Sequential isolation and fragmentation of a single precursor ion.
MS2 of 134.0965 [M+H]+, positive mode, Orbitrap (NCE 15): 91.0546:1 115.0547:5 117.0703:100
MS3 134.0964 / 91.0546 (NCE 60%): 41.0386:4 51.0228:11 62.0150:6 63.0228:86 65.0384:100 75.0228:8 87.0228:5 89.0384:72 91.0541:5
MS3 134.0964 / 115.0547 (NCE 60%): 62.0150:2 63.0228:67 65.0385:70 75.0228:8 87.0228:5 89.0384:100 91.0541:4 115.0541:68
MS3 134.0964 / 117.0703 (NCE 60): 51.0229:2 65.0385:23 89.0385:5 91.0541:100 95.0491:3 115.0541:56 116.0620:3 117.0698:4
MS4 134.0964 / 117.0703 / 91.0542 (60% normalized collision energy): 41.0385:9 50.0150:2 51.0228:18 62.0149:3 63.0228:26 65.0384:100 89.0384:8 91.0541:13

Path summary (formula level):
C9H12N+, minus C2H5N gives C7H7+
C9H12N+, minus H5N gives C9H7+
C9H12N+, minus H3N gives C9H9+, minus C2H2 gives C7H7+
FORMULA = C9H11N
SMILES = NC1CC1c1ccccc1
